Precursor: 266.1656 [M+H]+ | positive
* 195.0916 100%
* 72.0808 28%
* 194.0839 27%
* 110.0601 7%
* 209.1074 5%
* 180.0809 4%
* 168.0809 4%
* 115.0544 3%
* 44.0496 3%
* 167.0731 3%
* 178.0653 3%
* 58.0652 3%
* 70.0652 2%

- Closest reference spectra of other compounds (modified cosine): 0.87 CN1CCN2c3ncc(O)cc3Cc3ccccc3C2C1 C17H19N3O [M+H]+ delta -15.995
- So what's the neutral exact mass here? 265.1579
- Candidate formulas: C17H19N3 (+1.6 ppm), C14H20FN3O (-2.7 ppm), C7H17F2N9 (+3.1 ppm), C9H23N5O2S (+4.1 ppm)
- Anyone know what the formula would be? C17H19N3
- Fragment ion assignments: 195.0916 C13H11N2+, 194.0839 C13H10N2+, 72.0808 C4H10N+
- Putative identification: mirtazapine
- Can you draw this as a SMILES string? CN1CCN2c3ncccc3Cc3ccccc3C2C1
- Which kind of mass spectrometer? Orbitrap ID-X
- Which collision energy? NCE 60
